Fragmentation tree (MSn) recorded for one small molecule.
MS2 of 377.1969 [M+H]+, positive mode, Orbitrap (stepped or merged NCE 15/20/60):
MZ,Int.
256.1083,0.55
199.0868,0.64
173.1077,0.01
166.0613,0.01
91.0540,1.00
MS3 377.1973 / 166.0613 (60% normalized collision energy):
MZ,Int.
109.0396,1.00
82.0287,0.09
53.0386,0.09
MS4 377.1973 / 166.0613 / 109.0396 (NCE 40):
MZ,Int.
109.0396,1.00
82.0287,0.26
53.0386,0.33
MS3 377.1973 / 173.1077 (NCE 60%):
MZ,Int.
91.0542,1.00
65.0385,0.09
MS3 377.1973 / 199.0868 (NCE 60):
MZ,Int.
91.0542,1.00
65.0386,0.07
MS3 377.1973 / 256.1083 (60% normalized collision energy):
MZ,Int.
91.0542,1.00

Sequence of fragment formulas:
C22H25N4O2+, minus C15H17N gives C7H8N3O2+, minus C2H3NO gives C5H5N2O+
C22H25N4O2+, minus C11H12N2O2 gives C11H13N2+
C22H25N4O2+, minus C10H14N2O gives C12H11N2O+
C22H25N4O2+, minus C8H11N gives C14H14N3O2+
formula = C22H24N4O2
smiles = O=C(CNC(=O)c1cnn(Cc2ccccc2)c1C)Nc1c(C)cccc1C
